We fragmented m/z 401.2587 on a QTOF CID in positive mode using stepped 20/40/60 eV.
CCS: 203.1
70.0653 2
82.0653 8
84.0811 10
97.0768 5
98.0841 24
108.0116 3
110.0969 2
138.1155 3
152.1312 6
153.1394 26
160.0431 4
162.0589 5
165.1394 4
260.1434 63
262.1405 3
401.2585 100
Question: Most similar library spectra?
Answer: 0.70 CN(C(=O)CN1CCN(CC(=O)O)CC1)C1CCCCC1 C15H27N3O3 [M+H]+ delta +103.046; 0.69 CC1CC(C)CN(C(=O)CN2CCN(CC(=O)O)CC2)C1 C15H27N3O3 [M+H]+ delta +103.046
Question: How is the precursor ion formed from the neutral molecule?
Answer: [M+H]+
Question: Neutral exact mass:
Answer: 400.2508
Question: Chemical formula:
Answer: C19H36N4O3S
Question: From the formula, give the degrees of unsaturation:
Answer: 4
Question: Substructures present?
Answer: amide; tertiary amine; sulfonamide; piperidine; piperazine
Question: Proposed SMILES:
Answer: CC1CCCC(NC(=O)CN2CCN(C3CCN(S(C)(=O)=O)CC3)CC2)C1
